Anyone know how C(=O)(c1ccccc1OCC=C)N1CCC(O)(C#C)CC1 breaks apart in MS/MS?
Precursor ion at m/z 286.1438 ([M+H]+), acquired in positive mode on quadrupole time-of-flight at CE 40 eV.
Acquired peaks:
- 244.0976:9
- 161.0607:100
- 133.0657:25
- 133.0290:73
- 121.0290:47
- 115.0547:30
- 108.0814:12
- 106.0663:6
- 105.0704:76
- 105.0341:13
- 103.0548:19
- 93.0580:11
- 91.0553:36
- 80.0502:8
- 79.0551:19
- 77.0393:21
